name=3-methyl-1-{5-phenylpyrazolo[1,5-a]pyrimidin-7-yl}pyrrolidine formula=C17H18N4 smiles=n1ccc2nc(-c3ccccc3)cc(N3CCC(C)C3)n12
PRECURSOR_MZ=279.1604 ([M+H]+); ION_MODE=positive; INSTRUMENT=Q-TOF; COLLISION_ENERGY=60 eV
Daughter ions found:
77.039/157 (C6H5+); 101.039/171; 103.054/80; 104.050/171; 128.050/999; 140.050/99; 155.061/85; 223.098/163 (C13H11N4+)
